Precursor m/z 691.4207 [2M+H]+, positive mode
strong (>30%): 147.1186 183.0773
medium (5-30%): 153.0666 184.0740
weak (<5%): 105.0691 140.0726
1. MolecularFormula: C19H27N3O3
2. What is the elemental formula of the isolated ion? C38H55N6O6+
3. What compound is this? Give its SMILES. COCCn1cc(CNCc2ccc(C(C)(C)C)cc2)c(=O)[nH]c1=O
4. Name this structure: 5-({[(4-tert-butylphenyl)methyl]amino}methyl)-1-(2-methoxyethyl)-1,2,3,4-tetrahydropyrimidine-2,4-dione
5. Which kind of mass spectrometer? Bruker timsTOF Pro 2
6. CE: 60 eV
7. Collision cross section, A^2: 263.5
